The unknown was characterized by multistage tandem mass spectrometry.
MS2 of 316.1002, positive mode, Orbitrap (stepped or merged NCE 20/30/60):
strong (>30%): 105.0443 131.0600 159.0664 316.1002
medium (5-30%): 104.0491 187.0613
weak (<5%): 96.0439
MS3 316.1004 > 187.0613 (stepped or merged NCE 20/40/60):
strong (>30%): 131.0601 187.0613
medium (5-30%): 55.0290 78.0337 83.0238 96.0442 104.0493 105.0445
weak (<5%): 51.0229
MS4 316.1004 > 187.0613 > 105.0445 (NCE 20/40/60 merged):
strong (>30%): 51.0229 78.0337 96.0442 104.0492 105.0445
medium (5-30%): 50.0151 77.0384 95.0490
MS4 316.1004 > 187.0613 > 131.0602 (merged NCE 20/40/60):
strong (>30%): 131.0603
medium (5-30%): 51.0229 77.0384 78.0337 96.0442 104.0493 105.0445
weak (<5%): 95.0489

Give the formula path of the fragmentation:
C15H12F2N5O+ -(C6H5F2N)-> C9H7N4O+ -(CN2O)-> C8H7N2+
How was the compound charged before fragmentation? [M+H]+. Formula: C15H11F2N5O. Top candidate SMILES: O=C(Cc1nc(-c2ccccn2)n[nH]1)Nc1cc(F)ccc1F. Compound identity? N-(2,5-DIFLUOROPHENYL)-2-[3-(PYRIDIN-2-YL)-1H-1,2,4-TRIAZOL-5-YL]ACETAMIDE.
